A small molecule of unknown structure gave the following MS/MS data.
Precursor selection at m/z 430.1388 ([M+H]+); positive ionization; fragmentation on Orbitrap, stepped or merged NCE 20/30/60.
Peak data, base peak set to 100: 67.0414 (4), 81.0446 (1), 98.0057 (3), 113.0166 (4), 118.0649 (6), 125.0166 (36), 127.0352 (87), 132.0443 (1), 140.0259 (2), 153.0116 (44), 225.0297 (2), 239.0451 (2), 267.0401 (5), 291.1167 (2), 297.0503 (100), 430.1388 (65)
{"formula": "C22H21F2N3O2S", "smiles": "O=C(CSc1ncc(CO)n1Cc1c(F)cccc1F)N1CCCc2ccccc21"}
